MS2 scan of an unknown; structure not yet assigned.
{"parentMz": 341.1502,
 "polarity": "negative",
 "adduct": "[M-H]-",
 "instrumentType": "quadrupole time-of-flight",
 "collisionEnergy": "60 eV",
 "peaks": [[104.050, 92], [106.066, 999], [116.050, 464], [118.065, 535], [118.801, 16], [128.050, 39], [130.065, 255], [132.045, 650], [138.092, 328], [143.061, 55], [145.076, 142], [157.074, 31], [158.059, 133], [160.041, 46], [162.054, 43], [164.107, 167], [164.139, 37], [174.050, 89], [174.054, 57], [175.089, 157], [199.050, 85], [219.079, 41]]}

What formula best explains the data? C19H22N2O4. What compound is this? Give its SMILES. O=C(O)c1ccc2c(c1)CCC(NC(=O)C1CCCC13CC3)C(=O)N2.
